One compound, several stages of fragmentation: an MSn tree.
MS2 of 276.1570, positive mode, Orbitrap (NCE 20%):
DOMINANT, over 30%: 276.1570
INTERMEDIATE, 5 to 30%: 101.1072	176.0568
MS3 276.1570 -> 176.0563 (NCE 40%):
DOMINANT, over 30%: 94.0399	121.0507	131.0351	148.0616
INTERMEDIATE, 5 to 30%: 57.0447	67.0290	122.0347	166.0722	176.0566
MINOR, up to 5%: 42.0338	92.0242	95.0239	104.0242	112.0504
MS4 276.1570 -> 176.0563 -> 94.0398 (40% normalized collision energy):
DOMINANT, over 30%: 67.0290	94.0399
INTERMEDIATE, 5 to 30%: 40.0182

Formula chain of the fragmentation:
C12H18N7O+ -(C5H12N2)-> C7H6N5O+
1. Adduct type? [M+H]+
2. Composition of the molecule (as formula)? C12H17N7O
3. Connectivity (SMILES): N1CCN(C(=O)Cn2cnc3c(N)ncnc32)C(C)C1
